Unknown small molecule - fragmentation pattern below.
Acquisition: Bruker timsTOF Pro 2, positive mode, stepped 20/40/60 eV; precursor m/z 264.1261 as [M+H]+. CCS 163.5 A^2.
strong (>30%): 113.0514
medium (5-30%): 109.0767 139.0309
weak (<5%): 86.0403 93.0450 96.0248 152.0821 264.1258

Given [M+H]+, one obtains M = 264.1261 - 1.0073 = 263.1188 Da.
14 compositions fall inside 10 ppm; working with C12H14FN5O (+2.2 ppm; RDBE 8).
So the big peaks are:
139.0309 C6H4FN2O+, loss of C6H11N3
113.0514 C5H6FN2+, loss of C7H9N3O
96.0248 C5H3FN+, loss of C7H12N4O
Structural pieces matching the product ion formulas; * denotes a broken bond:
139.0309 *C(=O)Nc1ccncc1F
113.0514 *Nc1ccncc1F
96.0248 *c1ccncc1F
Formula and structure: C12H14FN5O; Cc1c(CNC(=O)Nc2ccncc2F)cnn1C
